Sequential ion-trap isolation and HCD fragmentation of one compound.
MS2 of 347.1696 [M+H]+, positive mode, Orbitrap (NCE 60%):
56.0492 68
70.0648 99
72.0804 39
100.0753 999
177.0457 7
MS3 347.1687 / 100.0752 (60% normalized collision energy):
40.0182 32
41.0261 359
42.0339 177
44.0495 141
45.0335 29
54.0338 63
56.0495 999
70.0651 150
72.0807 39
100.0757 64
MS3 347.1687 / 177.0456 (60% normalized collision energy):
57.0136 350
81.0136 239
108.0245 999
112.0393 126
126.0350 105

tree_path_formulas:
C15H22F3N4O2+, minus C10H12F3N3O gives C5H10NO+
1. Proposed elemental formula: C15H21F3N4O2
2. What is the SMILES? O=C(CN1CCOCC1)N1CCC(n2ccc(C(F)(F)F)n2)CC1
